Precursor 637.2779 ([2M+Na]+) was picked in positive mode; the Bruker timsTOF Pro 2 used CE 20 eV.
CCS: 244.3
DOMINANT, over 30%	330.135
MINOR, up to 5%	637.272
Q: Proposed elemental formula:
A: C17H17N5O
